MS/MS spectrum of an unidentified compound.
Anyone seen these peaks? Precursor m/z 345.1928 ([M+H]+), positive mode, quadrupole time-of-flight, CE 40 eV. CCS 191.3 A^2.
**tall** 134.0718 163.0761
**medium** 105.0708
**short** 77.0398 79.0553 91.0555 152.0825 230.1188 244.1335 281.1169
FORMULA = C18H24N4O3
SMILES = COCc1nc2n(n1)CC(NC(=O)c1cc(C)c(OC)c(C)c1)CC2
